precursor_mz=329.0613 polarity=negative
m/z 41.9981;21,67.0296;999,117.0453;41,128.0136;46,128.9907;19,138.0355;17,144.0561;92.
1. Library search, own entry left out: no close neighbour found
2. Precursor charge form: [M-H]-
3. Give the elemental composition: C16H12ClFN4O
4. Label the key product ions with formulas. 144.0561 C8H6N3-, 128.0136 C8H2NO-, 117.0453 C7H5N2-, 67.0296 C3H3N2-
5. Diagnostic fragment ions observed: 41.9981 = cyanate
6. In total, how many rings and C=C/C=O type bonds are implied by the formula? 12
7. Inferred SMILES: O=C(NCc1ccc(F)c(Cl)c1)c1ccc(-n2cccn2)nc1
8. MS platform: Orbitrap ID-X
9. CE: NCE 60
